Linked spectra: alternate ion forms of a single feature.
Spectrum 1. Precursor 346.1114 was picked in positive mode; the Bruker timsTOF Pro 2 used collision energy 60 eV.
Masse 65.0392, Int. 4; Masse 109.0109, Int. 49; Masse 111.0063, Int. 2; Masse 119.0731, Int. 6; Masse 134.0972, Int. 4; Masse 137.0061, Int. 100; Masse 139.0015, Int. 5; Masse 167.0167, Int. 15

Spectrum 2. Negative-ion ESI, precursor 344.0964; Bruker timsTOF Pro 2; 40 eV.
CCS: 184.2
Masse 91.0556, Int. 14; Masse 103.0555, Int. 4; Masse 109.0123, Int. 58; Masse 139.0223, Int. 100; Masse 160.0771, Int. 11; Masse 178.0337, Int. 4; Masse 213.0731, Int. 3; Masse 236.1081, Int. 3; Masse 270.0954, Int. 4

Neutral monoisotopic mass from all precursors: 345.1041 from 346.1114 as [M+H]+; 345.1037 from 344.0964 as [M-H]-.
1. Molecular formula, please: C18H19NO4S
2. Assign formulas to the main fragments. from the [M+H]+ precursor, 167.0167 C8H7O2S+, 137.0061 C7H5OS+, 134.0972 C9H12N+, 119.0731 C8H9N+, 109.0109 C6H5S+
3. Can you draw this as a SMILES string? O1CCc2sc(C(=O)N(C)C(Cc3ccccc3)C(=O)O)cc2C1
4. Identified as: 2-(N-methyl-1-{4H,6H,7H-thieno[3,2-c]pyran-2-yl}formamido)-3-phenylpropanoic acid
